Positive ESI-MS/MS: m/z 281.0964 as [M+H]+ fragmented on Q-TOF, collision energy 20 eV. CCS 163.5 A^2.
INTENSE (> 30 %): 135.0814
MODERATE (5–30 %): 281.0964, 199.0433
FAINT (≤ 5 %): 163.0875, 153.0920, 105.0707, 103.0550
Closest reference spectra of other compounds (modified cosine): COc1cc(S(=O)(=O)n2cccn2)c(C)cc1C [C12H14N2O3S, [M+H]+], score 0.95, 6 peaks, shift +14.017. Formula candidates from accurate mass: C8H11F3N6O2 (-1.6 ppm), C13H16N2O3S (+3.4 ppm), C8H17ClN6OS (+6.5 ppm), C8H16F4N2O2S (+8.1 ppm); 35 CHNOPSFCl formulas within 10 ppm. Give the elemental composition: C13H16N2O3S. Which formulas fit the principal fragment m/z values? 199.0433 C9H11O3S+; 135.0814 C9H11O+. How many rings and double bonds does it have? 7. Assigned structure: COc1cc(S(=O)(=O)n2cnc(C)c2)c(C)cc1C.
